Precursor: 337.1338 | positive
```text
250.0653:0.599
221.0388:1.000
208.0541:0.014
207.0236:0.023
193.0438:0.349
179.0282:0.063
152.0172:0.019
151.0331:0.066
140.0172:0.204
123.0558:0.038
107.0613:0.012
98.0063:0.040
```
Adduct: [M+H]+
Formula: C15H20N4O3S
Fragments: 250.0653 C11H12N3O2S+, 221.0388 C10H9N2O2S+, 193.0438 C9H9N2OS+, 151.0331 C7H7N2S+, 140.0172 C6H6NOS+
Rdbe: 8
Smiles: CCN(C)C(=O)CNC(=O)c1sc(-c2c(C)noc2C)nc1C
Name: 2-{[2-(3,5-dimethyl-1,2-oxazol-4-yl)-4-methyl-1,3-thiazol-5-yl]formamido}-N-ethyl-N-methylacetamide
Instrument: Bruker timsTOF Pro 2
Collision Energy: 40 eV
Ccs: 186.3
